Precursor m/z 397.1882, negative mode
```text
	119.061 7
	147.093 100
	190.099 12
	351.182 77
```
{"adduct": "[M+HCOO]-", "neutral_mass": "352.1899", "candidate_formulas": "C20H24N4O2 (+0.2 ppm), C12H28N6O4S (+2.1 ppm), C15H27F3N4S (-2.4 ppm), C19H28O6 (+4.0 ppm); 37 CHNOPSFCl formulas within 10 ppm", "formula": "C20H24N4O2", "precursor_ion": "C21H25N4O4-", "fragments": "351.182 C20H23N4O2-; 190.099 C10H12N3O-; 147.093 C9H11N2-; 119.061 C7H7N2-", "groups": "urea; pyridine", "smiles": "O=C(Nc1cnc2c(c1)CCCC2)NC1CCCOC1c1ccncc1", "instrument": "Bruker timsTOF Pro 2", "collision_energy": "stepped 20/40/60 eV", "ccs": "202.4"}
